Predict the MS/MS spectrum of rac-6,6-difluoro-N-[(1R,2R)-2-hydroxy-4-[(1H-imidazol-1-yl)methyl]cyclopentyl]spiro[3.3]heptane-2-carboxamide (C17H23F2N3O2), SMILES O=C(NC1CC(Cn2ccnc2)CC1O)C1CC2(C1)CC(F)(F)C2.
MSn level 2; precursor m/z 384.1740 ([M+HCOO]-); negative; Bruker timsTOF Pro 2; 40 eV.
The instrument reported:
strong (> 30 %): 67.0305 [C3H3N2-], 134.0614 [C8H8NO-], 154.0676 [C8H9FNO-], 298.1564 [C17H20N3O2-], 336.1546, 338.1696 [C17H22F2N3O2-]
medium (5–30 %): 133.0394, 268.1162, 280.1461, 316.0873, 318.1631
Ion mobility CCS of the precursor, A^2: 194.9
